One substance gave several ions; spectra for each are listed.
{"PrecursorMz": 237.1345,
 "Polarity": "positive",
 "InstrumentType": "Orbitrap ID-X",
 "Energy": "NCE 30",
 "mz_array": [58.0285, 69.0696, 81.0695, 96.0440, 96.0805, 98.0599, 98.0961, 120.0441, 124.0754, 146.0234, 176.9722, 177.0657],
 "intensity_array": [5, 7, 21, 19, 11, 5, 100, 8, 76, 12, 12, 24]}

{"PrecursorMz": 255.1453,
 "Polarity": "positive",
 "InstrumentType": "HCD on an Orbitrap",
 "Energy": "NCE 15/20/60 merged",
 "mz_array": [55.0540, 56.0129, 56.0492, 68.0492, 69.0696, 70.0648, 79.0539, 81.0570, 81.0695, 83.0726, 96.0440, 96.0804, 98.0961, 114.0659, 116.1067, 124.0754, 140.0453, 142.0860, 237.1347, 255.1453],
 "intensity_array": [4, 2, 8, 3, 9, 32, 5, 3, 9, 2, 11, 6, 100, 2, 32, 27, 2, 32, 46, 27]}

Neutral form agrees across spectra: 254.1378 from 237.1345 as [M+H-H2O]+; 254.1380 from 255.1453 as [M+H]+.
formula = C11H18N4O3
fragments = from the [M+H-H2O]+ precursor, 124.0754 C7H10NO+; 98.0961 C6H12N+; 96.0805 C6H10N+; 96.0440 C5H6NO+; 81.0695 C6H9+
smiles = Cc1nc(CNC(=O)N2CCCC(C)(O)C2)no1
